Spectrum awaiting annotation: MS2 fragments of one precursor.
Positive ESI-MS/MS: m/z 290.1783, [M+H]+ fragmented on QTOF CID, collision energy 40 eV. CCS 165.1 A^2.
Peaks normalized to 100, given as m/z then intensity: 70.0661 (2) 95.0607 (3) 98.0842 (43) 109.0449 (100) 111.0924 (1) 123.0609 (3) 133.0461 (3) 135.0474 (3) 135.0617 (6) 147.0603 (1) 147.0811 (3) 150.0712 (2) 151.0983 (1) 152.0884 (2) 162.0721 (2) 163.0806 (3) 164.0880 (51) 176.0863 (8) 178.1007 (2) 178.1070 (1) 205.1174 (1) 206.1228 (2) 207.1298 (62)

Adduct [M+H]+ -> M = 290.1783 - 1.0073 = 289.1710 Da
8 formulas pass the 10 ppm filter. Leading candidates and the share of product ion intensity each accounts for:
C12H21F2N5O -1.4 ppm, 54%
C15H20FN5 +2.6 ppm, 99%
C10H23N7OS +8.8 ppm, 94%
Peak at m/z 135.0617: consistent with C9H8F+ from C15H20FN5, impossible for C10H23N7OS.
Selected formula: C15H20FN5 (error +2.6 ppm, RDBE 8).
Formulas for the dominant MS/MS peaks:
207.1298 C12H16FN2+, loss of C3H5N3
176.0863 C11H11FN+, loss of C4H10N4
164.0880 C10H11FN+, loss of C5H10N4
109.0449 C7H6F+, loss of C8H15N5; fluorobenzyl
98.0842 C5H10N2+, loss of C10H11FN3
Cleavage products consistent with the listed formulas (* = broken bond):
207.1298 *CN1CCN(Cc2cccc(F)c2)CC1
176.0863 *CCN(CC*)Cc1cccc(F)c1
109.0449 *Cc1cccc(F)c1
Name: 1-[(3-fluorophenyl)methyl]-4-[(5-methyl-1H-1,2,4-triazol-3-yl)methyl]piperazine; Formula: C15H20FN5; SMILES: Cc1nc(CN2CCN(Cc3cccc(F)c3)CC2)n[nH]1
